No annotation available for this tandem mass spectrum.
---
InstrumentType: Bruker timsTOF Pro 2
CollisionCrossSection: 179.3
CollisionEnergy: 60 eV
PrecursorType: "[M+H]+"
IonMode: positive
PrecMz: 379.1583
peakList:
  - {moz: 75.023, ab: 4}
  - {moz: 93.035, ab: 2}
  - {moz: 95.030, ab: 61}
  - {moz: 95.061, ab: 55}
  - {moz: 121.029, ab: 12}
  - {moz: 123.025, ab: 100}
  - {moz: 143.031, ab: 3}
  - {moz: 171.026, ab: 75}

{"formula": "C18H20F2N4O3", "smiles": "Cn1nccc1CNC(=O)C1CCCN1C(=O)c1ccccc1OC(F)F", "name": "1-[2-(difluoromethoxy)benzoyl]-N-[(1-methyl-1H-pyrazol-5-yl)methyl]pyrrolidine-2-carboxamide"}
